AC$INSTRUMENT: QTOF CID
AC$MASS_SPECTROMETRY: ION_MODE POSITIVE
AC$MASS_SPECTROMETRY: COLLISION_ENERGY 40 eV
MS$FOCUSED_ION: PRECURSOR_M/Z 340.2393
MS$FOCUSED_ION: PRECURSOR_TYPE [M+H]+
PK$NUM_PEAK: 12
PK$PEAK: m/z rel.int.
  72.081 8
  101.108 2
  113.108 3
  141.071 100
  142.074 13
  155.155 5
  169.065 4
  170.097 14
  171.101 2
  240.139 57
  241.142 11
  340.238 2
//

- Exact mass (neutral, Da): 339.2311
- Calculated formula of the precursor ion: C21H30N3O+
- Formula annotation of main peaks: 240.139 C16H18NO+; 170.097 C12H12N+; 169.065 C12H9O+; 155.155 C9H19N2+; 141.071 C11H9+; 113.108 C6H13N2+; 72.081 C4H10N+
- Which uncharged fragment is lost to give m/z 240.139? C5H12N2
- Formula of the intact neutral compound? C21H29N3O
- IHD? 9
- SMILES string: CC(CNC(=O)Cc1ccc2ccccc2c1)CN1CCN(C)CC1
